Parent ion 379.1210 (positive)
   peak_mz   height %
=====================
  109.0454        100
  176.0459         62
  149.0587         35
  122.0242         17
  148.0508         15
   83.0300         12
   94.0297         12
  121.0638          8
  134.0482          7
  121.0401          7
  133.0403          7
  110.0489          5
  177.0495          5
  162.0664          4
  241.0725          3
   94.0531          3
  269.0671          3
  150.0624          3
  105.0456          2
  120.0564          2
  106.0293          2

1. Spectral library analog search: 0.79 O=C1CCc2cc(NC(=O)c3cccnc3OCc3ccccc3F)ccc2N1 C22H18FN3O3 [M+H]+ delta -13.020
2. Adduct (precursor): [M+H]+
3. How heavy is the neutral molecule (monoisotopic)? 378.1128
4. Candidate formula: C20H15FN4O3
5. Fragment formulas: 176.0459 C8H6N3O2+, 122.0242 C6H4NO2+, 109.0454 C7H6F+
6. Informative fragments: 109.0454 = fluorobenzyl
7. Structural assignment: O=C(Nc1ccc2[nH]c(=O)[nH]c2c1)c1cccnc1OCc1ccccc1F
8. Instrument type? Bruker timsTOF Pro 2
9. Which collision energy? 60 eV
10. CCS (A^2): 197.8
